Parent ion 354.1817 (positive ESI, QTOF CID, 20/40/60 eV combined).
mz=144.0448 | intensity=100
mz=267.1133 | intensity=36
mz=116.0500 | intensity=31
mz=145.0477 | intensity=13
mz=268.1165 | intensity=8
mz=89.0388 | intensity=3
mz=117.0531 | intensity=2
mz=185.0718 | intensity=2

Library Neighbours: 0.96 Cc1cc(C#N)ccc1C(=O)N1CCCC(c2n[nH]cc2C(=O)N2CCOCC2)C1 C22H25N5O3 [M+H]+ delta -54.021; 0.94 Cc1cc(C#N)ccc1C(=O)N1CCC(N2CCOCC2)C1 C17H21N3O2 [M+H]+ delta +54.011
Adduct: [M+H]+
Neutral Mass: 353.1739
Candidate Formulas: C20H23N3O3 (+1.4 ppm), C17H30ClF2NS (-3.2 ppm), C16H27F3NO2P (+3.6 ppm), C10H21F6N7 (-5.2 ppm), C14H28ClN3O5 (+7.6 ppm); 46 CHNOPSFCl formulas within 10 ppm
Formula: C20H23N3O3
Fragments: 267.1133 C16H15N2O2+, 144.0448 C9H6NO+, 116.0500 C8H6N+
Smiles: Cc1ccc(C(CNC(=O)c2ccc3cc[nH]c3c2)N2CCOCC2)o1
